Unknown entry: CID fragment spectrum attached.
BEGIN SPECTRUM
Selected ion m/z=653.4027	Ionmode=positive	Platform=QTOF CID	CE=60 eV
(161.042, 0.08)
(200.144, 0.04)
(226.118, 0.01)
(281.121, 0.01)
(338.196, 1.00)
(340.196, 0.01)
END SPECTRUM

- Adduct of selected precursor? [2M+Na]+
- What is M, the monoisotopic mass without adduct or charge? 315.2059
- Precursor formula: C34H50N10NaO2+
- Label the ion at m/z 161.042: C5H6N4NaO+
- Elemental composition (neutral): C17H25N5O
- What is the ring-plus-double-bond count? 8
- Which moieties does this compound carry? urea; benzene ring
- SMILES: Cc1ccccc1C(NC(=O)NCc1ncnn1C)C(C)(C)C
